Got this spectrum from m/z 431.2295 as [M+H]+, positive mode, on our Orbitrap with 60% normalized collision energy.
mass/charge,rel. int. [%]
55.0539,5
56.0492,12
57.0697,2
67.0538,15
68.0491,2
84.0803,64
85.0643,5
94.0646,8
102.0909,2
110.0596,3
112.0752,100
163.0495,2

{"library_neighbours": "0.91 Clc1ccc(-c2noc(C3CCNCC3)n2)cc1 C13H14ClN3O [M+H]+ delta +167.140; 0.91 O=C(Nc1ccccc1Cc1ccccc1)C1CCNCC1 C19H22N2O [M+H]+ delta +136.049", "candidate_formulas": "C21H36FN2O2PS (+0.7 ppm), C21H38Cl2F2O2 (+1.2 ppm), C22H30N4O5 (+1.4 ppm); 58 CHNOPSFCl formulas within 5 ppm", "formula": "C22H30N4O5", "precursor_ion": "C22H31N4O5+", "class": "Azoles / Oxadiazoles", "smiles": "CCOc1ccc(-c2noc(N3CCC(C(=O)NCC4CCCO4)CC3)n2)cc1OC", "name": "1-[3-(4-ETHOXY-3-METHOXYPHENYL)-1,2,4-OXADIAZOL-5-YL]-N-[(OXOLAN-2-YL)METHYL]PIPERIDINE-4-CARBOXAMIDE"}
